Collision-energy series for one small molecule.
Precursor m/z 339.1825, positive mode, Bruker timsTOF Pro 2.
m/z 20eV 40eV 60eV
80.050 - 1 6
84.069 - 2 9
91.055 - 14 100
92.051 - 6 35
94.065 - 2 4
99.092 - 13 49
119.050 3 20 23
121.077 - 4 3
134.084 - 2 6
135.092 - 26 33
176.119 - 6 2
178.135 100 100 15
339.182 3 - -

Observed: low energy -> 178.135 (C10H16N3+) base peak; high energy -> 91.055 (C7H7+) base peak.
{"adduct": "[M+H]+", "formula": "C19H22N4O2", "smiles": "O=C(NC1COc2ccccc21)N1CCN(Cc2ccccn2)CC1"}
